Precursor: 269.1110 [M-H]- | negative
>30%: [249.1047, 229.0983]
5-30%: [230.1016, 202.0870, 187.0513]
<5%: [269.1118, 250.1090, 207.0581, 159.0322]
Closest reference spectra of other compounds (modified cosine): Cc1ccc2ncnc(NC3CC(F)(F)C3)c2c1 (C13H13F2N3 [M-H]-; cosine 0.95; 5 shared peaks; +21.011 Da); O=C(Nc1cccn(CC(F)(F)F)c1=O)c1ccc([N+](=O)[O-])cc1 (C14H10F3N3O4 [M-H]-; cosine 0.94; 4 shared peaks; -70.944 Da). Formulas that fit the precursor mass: C13H16F2N2O2 (+1.1 ppm), C8H17ClF2N6 (+4.2 ppm), C10H23ClN2O2S (+5.2 ppm); 21 CHNOPSFCl formulas within 10 ppm. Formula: C13H16F2N2O2. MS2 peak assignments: 249.1047 C13H14FN2O2-; 229.0983 C13H13N2O2-; 202.0870 C12H12NO2-; 187.0513 C10H7N2O2-; 159.0322 C9H5NO2-. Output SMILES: CC(C)Oc1ccc(C(=O)NC2CC(F)(F)C2)cn1. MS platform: Bruker timsTOF Pro 2. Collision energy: 20 eV. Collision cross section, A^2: 167.1.
